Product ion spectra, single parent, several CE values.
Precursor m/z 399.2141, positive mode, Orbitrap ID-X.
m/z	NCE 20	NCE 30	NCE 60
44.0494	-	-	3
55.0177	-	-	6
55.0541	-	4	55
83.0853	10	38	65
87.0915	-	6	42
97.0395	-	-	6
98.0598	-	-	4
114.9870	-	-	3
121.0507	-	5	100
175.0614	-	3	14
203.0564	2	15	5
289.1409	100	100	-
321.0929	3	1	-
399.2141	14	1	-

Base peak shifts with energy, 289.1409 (C13H17N6O2+) first, then 121.0507 (C5H5N4+) at the top of the ramp.
Q: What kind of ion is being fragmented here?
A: [M+H]+
Q: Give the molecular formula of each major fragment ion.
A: 289.1409 C13H17N6O2+, 203.0564 C9H7N4O2+, 175.0614 C8H7N4O+, 121.0507 C5H5N4+, 87.0915 C4H11N2+, 83.0853 C6H11+, 55.0541 C4H7+
Q: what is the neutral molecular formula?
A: C20H26N6O3
Q: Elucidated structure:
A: O=C(CCc1nc(-c2ncccn2)no1)N1CCN(C(=O)C2CCCCC2)CC1
